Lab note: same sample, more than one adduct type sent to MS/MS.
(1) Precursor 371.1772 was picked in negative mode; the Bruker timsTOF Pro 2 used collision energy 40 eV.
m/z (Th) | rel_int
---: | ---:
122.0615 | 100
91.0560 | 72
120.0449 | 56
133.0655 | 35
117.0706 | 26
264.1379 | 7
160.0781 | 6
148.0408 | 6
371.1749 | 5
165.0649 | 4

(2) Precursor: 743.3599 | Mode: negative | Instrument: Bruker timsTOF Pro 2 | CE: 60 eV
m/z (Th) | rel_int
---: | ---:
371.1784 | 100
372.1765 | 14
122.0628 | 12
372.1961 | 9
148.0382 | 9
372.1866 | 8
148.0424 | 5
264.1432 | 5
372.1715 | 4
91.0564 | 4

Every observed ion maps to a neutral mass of 372.1845 from 371.1772 as [M-H]-, 372.1836 from 743.3599 as [2M-H]-.
What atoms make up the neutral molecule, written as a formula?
C24H24N2O2
Key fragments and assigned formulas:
from the [M-H]- precursor, 133.0655 C9H9O-; 122.0615 C7H8NO-; 120.0449 C7H6NO-; 117.0706 C9H9-; 91.0560 C7H7-
Top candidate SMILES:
O=C(CCc1ccc(=O)[nH]c1)NC(c1ccccc1)C1CC1c1ccccc1
